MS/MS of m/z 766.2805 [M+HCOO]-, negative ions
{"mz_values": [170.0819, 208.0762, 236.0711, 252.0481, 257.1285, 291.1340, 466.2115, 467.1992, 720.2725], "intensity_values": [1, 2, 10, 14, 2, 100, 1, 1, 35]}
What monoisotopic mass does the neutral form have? 721.2822. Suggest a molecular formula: C41H43N3O7S. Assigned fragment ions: 720.2725 C41H42N3O7S-; 291.1340 C15H19N2O4-; 252.0481 C15H10NOS-. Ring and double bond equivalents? 22. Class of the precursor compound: Oxazoles. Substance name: Tubacin. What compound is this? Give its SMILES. O=C(CCCCCCC(=O)Nc1ccc(C2OC(CSc3nc(-c4ccccc4)c(-c4ccccc4)o3)CC(c3ccc(CO)cc3)O2)cc1)NO. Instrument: Orbitrap ID-X. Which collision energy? 20% (normalized).
